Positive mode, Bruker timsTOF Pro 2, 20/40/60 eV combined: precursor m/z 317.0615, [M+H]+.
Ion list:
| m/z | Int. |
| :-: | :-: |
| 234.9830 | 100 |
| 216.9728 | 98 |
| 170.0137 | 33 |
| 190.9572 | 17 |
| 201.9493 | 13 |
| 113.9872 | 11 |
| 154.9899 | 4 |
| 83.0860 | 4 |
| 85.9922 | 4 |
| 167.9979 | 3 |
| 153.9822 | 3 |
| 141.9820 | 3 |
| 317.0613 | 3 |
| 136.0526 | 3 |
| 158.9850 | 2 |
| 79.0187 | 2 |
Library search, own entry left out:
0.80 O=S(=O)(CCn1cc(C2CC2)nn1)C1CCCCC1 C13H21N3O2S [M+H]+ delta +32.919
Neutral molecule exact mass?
316.0536
Which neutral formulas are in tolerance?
C8H12F3N4O4P (-1.9 ppm), C14H17ClO4S (+1.9 ppm), C8H4F4N10 (-4.5 ppm), C15H10ClFN4O (+4.8 ppm), C18H9ClN4 (+8.4 ppm); 83 CHNOPSFCl formulas within 10 ppm
Predicted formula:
C14H17ClO4S
Main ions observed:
234.9830 C8H8ClO4S+; 216.9728 C8H6ClO3S+; 201.9493 C7H3ClO3S+; 190.9572 C6H4ClO3S+; 170.0137 C8H7ClO2+
Functional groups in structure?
sulfone, benzene ring, aryl chloride
Proposed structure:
c12cc(S(=O)(=O)CC3CCCC3)c(Cl)cc1OCCO2
